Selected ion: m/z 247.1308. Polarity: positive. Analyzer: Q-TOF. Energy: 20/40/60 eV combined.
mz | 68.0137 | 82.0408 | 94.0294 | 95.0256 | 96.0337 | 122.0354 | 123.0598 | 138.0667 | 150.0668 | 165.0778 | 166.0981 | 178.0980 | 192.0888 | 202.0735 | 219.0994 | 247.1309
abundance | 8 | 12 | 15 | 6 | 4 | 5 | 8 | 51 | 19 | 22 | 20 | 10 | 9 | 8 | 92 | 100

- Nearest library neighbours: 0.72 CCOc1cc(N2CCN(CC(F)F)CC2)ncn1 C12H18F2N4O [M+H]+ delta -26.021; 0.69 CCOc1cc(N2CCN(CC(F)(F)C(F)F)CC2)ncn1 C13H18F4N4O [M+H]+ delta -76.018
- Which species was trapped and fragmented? [M+H]+
- Possible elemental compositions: C11H14N6O (+2.5 ppm), C10H18N2O5 (+7.9 ppm), C15H18O3 (-8.4 ppm); 12 CHNOPSFCl formulas within 10 ppm
- Formula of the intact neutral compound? C11H14N6O
- functional_groups: pyrimidine
- Structure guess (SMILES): c1(N2CCn3cnnc3C2)cc(OCC)ncn1
- Best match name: 4-ethoxy-6-{5H,6H,7H,8H-[1,2,4]triazolo[4,3-a]pyrazin-7-yl}pyrimidine
